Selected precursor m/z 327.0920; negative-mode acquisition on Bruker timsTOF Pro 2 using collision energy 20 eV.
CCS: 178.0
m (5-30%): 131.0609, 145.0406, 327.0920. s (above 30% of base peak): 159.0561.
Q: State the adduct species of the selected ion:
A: [M-H]-
Q: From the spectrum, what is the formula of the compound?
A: C16H16N4O2S
Q: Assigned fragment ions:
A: 159.0561 C9H7N2O-; 145.0406 C8H5N2O-; 131.0609 C8H7N2-
Q: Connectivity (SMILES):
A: Cc1nc(CNC(=O)Cn2c(=O)cnc3ccccc32)sc1C
